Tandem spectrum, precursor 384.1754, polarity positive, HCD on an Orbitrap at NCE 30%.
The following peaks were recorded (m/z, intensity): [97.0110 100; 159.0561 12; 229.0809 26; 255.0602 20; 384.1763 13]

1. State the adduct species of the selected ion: [M+H]+
2. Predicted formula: C21H25N3O2S
3. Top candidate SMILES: Cc1nc2cc(C(=O)NC(C)C3CCCCO3)ccc2n1Cc1ccsc1
